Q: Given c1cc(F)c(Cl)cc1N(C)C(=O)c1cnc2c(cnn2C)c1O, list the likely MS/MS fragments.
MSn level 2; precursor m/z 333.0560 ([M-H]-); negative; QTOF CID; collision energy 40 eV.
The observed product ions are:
large: 122.0419 [C7H5FN-]	158.0182 [C7H6ClFN-]. medium: 102.0358	144.9851	146.0364 [C7H4N3O-]	147.0435	148.0513 [C7H6N3O-]	176.0468 [C8H6N3O2-]. small: 75.0244 [C6H3-]	95.0304 [C6H4F-]	131.0124	133.0278	205.0738 [C9H9N4O2-]	299.0132 [C14H5ClFN4O-]	333.0595 [C15H11ClFN4O2-].
Ion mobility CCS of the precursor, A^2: 173.2
